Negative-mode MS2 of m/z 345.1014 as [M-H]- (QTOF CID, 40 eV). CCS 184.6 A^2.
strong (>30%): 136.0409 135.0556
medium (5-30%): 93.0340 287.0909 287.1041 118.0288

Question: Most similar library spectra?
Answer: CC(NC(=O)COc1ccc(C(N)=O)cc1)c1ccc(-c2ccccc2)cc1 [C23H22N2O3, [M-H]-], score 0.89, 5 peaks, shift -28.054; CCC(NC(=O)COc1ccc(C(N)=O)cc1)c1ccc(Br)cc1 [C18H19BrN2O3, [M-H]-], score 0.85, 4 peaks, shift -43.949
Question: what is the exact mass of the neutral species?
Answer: 346.1084
Question: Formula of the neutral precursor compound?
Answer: C18H19ClN2O3
Question: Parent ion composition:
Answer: C18H18ClN2O3-
Question: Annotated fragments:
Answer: 136.0409 C7H6NO2-, 118.0288 C7H4NO-, 93.0340 C6H5O-
Question: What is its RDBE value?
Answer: 10
Question: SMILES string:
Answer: NC(=O)c1ccc(OCC(=O)NCCCc2ccc(Cl)cc2)cc1
